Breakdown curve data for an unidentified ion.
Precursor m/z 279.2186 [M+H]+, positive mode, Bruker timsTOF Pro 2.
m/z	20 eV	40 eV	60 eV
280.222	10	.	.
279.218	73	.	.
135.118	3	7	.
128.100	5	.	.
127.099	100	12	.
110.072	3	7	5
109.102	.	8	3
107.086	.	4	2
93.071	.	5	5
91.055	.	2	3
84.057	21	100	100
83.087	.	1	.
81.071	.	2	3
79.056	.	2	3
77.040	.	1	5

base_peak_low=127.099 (C5H11N4+); base_peak_high=84.057 (C3H6N3+)
Q: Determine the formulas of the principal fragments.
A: 127.099 C5H11N4+, 84.057 C3H6N3+
Q: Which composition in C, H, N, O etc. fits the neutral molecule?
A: C15H26N4O
Q: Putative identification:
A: 3-cyclohexyl-N-[1-(4-methyl-4H-1,2,4-triazol-3-yl)ethyl]butanamide
Q: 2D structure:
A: CC(NC(=O)CC(C)C1CCCCC1)c1nncn1C
